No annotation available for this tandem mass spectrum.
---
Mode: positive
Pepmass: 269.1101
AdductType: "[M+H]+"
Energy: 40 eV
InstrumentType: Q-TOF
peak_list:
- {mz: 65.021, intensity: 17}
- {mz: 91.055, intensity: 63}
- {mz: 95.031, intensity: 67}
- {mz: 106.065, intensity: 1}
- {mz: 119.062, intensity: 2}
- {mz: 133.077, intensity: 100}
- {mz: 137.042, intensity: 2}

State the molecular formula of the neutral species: C13H14F2N2O2. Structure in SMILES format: Cc1ccc(-c2noc(CCOCC(F)F)n2)cc1.
